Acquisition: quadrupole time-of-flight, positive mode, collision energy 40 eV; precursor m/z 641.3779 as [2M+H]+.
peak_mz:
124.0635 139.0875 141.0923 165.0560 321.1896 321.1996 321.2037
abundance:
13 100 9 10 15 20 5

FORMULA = C16H24N4O3
SMILES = COc1ncc(C)cc1NC(=O)NCC1CCN(C(C)=O)CC1
NAME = 1-[(1-acetylpiperidin-4-yl)methyl]-3-(2-methoxy-5-methylpyridin-3-yl)urea
